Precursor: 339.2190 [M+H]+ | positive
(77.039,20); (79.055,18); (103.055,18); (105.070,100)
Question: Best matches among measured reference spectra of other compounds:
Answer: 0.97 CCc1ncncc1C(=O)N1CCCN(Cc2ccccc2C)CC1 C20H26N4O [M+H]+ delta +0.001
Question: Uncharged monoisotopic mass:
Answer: 338.2107
Question: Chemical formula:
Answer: C20H26N4O
Question: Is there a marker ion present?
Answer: 77.039 = phenyl
Question: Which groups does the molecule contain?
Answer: amide, tertiary amine, benzene ring, pyrimidine
Question: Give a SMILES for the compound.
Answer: CCc1ncncc1C(=O)N1CCCN(Cc2ccc(C)cc2)CC1
Question: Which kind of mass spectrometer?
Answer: Bruker timsTOF Pro 2
Question: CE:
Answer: 60 eV
Question: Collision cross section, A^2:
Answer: 181.0
